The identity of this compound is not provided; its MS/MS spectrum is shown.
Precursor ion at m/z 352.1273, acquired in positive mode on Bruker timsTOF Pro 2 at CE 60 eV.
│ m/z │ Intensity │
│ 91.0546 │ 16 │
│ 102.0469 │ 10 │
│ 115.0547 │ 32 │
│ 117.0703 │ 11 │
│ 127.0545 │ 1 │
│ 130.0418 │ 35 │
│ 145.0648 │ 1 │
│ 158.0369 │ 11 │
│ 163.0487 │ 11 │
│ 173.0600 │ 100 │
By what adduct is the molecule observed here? [M+H]+. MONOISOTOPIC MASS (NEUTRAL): 351.1195. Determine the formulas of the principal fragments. 173.0600 C11H9O2+; 163.0487 C6H6F3N2+; 117.0703 C9H9+; 115.0547 C9H7+; 91.0546 C7H7+. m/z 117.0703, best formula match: C9H9+. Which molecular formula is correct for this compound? C17H16F3N3O2. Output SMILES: CCc1ccc2occ(C(=O)NCc3nccn3CC(F)(F)F)c2c1.
